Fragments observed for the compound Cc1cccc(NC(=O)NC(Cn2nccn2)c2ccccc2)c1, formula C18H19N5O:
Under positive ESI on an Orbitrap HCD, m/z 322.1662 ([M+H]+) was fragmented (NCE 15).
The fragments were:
Ion m/z	Int.	Annotation
108.081	100	C7H10N+
151.087	12	C8H11N2O+
172.087	77	C10H10N3+
189.114	52	C10H13N4+
215.093	7	C11H11N4O+
253.134	3	C16H17N2O+
322.166	6	C18H20N5O+
